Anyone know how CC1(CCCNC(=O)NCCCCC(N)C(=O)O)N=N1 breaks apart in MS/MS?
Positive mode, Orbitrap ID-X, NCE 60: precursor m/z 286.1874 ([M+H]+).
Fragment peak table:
MAJOR: m/z 84.0806
MODERATE: m/z 56.0494 / 67.0541 / 69.0697 / 82.0649 / 100.0756
MINOR: m/z 41.0385 / 84.0444 / 86.0963 / 98.0599 / 110.0599 / 127.0865
